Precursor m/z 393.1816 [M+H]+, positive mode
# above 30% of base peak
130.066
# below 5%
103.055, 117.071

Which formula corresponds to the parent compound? C23H24N2O4. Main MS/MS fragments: 130.066 C9H8N+. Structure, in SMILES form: CC(=O)N1C=Cc2ccccc2C1CC(=O)NC(CCC(=O)O)c1ccccc1. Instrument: Bruker timsTOF Pro 2. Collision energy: 60 eV. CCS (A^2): 195.4.
